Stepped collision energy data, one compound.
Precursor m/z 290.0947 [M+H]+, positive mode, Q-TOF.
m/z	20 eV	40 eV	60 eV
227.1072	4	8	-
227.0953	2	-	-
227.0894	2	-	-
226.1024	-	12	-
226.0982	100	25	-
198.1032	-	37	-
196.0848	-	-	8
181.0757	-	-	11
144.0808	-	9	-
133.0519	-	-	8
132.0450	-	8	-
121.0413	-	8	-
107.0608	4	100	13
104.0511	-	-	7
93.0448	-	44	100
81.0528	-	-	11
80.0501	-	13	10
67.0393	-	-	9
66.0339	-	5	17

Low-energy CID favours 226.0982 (C13H12N3O+), whereas high-energy CID favours 93.0448 (C5H5N2+).
{"formula": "C14H15N3O2S", "smiles": "Cc1cnc(C(=O)Nc2ccccc2CS(C)=O)cn1"}
